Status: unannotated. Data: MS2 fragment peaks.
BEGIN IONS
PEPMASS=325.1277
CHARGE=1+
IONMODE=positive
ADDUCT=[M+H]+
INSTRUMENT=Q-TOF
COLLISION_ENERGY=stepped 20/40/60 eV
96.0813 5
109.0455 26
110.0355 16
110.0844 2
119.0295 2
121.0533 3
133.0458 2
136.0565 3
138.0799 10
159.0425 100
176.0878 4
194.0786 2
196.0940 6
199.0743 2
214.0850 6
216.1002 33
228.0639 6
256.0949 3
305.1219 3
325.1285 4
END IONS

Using [M+H]+, the arithmetic 325.1277 - 1.0073 gives 324.1204 Da for M.
Formula: C15H15F3N4O, +1.9 ppm, RDBE 9 (one of 53 candidates at 10 ppm).
Top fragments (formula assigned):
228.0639 C11H9F3NO+, loss of C4H7N3
216.1002 C11H13F3N+, loss of C4H3N3O
214.0850 C11H11F3N+, loss of C4H5N3O
159.0425 C8H6F3+, loss of C7H10N4O
110.0355 C4H4N3O+, loss of C11H12F3N
Observed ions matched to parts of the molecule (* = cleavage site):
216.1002 *N(Cc1ccccc1C(F)(F)F)C1CC1
214.0850 *N(Cc1ccccc1C(F)(F)F)C1CC1
159.0425 *Cc1ccccc1C(F)(F)F
110.0355 *C(=O)c1n[nH]nc1C
The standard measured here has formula C15H15F3N4O and structure Cc1n[nH]nc1C(=O)N(Cc1ccccc1C(F)(F)F)C1CC1.
